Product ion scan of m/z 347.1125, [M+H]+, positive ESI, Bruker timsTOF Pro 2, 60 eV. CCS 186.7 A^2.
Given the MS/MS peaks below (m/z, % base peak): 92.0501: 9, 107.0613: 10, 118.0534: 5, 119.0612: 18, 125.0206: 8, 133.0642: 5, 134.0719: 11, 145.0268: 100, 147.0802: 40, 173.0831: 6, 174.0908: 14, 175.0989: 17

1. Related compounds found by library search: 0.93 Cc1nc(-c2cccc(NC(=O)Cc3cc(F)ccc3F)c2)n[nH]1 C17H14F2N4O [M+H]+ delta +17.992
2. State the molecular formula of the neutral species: C17H13F3N4O
3. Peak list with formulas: 145.0268 C7H4F3+
4. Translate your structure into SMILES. Cc1nc(-c2cccc(NC(=O)Cc3cc(F)c(F)cc3F)c2)n[nH]1
